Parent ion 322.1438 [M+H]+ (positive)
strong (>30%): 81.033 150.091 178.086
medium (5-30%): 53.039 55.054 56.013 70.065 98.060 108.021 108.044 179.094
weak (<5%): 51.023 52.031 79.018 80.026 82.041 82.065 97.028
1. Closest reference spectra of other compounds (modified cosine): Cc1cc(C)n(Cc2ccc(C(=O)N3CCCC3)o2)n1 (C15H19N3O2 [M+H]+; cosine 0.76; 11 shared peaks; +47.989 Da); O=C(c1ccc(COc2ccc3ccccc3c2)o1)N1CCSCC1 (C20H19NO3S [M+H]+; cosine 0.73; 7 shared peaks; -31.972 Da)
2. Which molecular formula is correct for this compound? C20H19NO3
3. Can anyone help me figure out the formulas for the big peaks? 178.086 C10H12NO2+; 150.091 C9H12NO+; 81.033 C5H5O+; 55.054 C4H7+; 53.039 C4H5+
4. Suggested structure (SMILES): O=C(c1ccc(COc2cccc3ccccc23)o1)N1CCCC1
5. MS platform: Orbitrap ID-X, MSn scans merged into one pseudo-MS2
6. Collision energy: merged NCE 15/20/40/60
